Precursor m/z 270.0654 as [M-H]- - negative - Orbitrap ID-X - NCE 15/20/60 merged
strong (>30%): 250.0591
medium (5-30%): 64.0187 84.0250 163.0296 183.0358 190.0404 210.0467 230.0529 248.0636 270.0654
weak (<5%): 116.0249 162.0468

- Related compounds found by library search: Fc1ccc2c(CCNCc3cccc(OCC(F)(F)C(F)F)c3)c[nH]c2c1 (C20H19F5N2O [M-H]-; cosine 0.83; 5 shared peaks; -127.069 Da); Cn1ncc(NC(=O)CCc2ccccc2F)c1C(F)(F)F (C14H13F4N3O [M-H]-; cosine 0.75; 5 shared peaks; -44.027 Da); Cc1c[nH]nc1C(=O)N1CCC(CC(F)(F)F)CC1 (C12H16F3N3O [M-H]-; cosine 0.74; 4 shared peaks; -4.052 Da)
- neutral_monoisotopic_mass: 271.0733
- Which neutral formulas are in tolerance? C9H16ClF2N3S (+1.9 ppm), C12H9F4N3 (-2.2 ppm), C7H15FN3O5P (-2.4 ppm), C9H10FN5O4 (+3.7 ppm), C9H13N5O3S (-4.6 ppm); 14 CHNOPSFCl formulas within 5 ppm
- Based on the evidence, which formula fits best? C12H9F4N3
- Substructures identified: benzene ring; pyrimidine; trifluoromethyl; aryl fluoride
- Top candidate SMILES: C(F)(F)(F)C1CC1Nc1ncnc2ccc(F)cc12
- Putative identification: 6-fluoro-N-[(1R,2R)-2-(trifluoromethyl)cyclopropyl]quinazolin-4-amine
